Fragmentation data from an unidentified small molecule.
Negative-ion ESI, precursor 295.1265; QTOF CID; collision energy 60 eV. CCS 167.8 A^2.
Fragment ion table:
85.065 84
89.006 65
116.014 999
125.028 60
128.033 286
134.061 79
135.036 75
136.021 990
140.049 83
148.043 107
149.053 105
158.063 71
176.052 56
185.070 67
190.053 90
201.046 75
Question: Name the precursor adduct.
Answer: [M-H]-
Question: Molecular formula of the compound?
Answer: C15H18F2N2O2
Question: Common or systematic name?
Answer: N-(2,4-difluorophenyl)-1-(2-methylpropanoyl)pyrrolidine-2-carboxamide
Question: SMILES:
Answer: CC(C)C(=O)N1CCCC1C(=O)Nc1ccc(F)cc1F
